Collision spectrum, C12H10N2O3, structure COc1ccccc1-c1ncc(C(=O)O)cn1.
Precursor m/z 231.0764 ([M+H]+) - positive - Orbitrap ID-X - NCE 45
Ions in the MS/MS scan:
54.0337 <109> / 119.0364 <42> / 162.0423 <45> / 188.0579 <251> (C10H8N2O2+) / 216.0528 <1000> (C11H8N2O3+) / 231.0763 <52> (C12H11N2O3+)
